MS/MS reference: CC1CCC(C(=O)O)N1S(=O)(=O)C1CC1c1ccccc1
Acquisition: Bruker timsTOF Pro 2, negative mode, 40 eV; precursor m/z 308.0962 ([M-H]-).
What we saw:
strong (>30%): 117.0708 [C9H9-] 181.0334 [C9H9O2S-]
medium (5-30%): 63.9642 [O2S-] 128.0711 [C6H10NO2-]
weak (<5%): 115.0548 [C9H7-]
